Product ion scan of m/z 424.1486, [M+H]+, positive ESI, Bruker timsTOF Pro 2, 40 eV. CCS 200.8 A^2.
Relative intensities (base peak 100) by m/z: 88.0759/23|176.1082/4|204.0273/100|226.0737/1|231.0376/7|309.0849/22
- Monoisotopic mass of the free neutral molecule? 423.1406
- What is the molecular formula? C20H20F3N3O4
- Precursor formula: C20H21F3N3O4+
- Structure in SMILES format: O=C(NC(C(=O)N1CCOCC1)c1ccccc1)c1ccc(OCC(F)(F)F)nc1
- Which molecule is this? N-[2-(morpholin-4-yl)-2-oxo-1-phenylethyl]-6-(2,2,2-trifluoroethoxy)pyridine-3-carboxamide
